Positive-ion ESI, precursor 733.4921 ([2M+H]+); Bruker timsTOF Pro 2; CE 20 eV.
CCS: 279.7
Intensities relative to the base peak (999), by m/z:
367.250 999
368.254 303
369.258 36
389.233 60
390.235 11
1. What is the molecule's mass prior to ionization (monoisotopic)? 366.2420
2. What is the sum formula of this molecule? C22H30N4O
3. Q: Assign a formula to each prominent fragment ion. 367.250 C22H31N4O+
